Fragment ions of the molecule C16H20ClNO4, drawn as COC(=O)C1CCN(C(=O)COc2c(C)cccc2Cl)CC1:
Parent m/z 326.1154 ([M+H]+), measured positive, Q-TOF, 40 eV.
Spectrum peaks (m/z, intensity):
large [> 30 %]: 142.087 [C7H12NO2+]; 82.065 [C5H8N+] | medium [5–30 %]: 126.092 [C7H12NO+]; 155.026 [C8H8ClO+]; 128.071 [C6H10NO2+]; 156.102 [C8H14NO2+]; 125.016 [C7H6Cl+] | small [≤ 5 %]: 84.081 [C5H10N+]; 144.102 [C7H14NO2+]; 112.076 [C6H10NO+]; 113.060 [C6H9O2+]
Ion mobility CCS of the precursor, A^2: 175.7
